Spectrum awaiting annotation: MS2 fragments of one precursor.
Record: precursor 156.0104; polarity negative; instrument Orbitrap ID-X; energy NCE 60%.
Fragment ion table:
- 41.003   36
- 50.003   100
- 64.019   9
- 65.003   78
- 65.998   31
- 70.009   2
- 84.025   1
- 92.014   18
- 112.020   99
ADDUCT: [M-H]-
FORMULA: C6H4FNO3
SMILES: O=C(O)c1c[nH]cc(F)c1=O
NAME: 5-fluoro-4-hydroxypyridine-3-carboxylic acid
